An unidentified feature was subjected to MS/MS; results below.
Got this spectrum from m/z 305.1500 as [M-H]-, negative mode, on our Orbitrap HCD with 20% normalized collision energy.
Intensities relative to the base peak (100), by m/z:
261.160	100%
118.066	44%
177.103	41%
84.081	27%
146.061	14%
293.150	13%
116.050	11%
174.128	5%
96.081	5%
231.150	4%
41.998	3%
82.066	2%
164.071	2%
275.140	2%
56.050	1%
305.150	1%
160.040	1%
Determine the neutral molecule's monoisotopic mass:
306.1580
List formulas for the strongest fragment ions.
261.160 C15H21N2O2-; 177.103 C10H13N2O-; 146.061 C9H8NO-; 118.066 C8H8N-; 84.081 C5H10N-
Neutral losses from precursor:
CO2 (carbon dioxide) to 261.160
What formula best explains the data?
C16H22N2O4
Predicted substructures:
carboxylic acid, urea, benzene ring
SMILES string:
Cc1cccc(C(NC(=O)N(C)C2CCOCC2)C(=O)O)c1
